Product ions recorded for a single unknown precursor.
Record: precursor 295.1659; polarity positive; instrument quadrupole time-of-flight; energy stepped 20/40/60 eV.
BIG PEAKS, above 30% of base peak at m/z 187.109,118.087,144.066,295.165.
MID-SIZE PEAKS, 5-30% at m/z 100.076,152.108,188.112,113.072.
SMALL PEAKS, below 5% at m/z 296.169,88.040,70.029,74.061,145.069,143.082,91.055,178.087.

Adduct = [M+H]+
Fragments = 187.109 C8H15N2O3+; 144.066 C6H10NO3+; 118.087 C5H12NO2+
Formula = C15H22N2O4
Smiles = Cc1ccc(OCCNC(=O)N2CCOC(CO)C2)cc1
